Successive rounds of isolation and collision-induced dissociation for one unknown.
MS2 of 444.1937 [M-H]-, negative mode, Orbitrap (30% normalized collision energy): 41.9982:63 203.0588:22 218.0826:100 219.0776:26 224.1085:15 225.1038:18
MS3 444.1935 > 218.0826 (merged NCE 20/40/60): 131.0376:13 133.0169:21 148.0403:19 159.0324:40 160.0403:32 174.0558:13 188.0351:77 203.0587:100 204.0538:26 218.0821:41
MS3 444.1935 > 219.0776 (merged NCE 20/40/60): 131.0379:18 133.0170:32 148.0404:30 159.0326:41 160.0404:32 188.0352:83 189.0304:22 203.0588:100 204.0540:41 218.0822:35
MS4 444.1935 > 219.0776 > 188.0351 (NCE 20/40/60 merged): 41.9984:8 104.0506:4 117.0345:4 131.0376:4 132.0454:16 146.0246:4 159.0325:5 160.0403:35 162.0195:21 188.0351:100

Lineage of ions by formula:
C26H26N3O4- -(C14H14N2O)-> C12H12NO3-
C26H26N3O4- -(C15H15NO)-> C11H11N2O3- -(CH5N)-> C10H6NO3-
1. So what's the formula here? C26H27N3O4
2. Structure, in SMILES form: C(NC(=O)NC1CC(=O)N(c2ccc(OC)c(OC)c2)C1)(c1ccccc1)c1ccccc1
